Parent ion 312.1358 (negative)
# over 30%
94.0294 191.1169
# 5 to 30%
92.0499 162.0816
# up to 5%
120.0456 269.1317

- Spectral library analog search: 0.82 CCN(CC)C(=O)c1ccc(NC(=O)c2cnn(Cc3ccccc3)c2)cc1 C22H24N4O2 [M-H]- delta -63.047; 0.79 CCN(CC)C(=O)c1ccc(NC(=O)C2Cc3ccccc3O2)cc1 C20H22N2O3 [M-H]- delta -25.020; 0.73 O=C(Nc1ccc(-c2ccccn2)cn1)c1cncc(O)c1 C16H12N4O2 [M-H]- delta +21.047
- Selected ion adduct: [M-H]-
- Formula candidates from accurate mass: C17H19N3O3 (+1.4 ppm), C14H23ClF3NO (+3.4 ppm), C12H20ClN7O (+4.1 ppm), C12H25F2N3S2 (-8.7 ppm), C10H24N3O6P (+9.0 ppm); 35 CHNOPSFCl formulas within 10 ppm
- Which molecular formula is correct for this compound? C17H19N3O3
- Major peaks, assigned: 162.0816 C9H10N2O-, 94.0294 C5H4NO-, 92.0499 C6H6N-
- Write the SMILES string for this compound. CCN(CC)C(=O)c1ccc(NC(=O)c2ccc(=O)[nH]c2)cc1
- Instrument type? Bruker timsTOF Pro 2
- Energy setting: 40 eV
- Collision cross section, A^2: 192.7
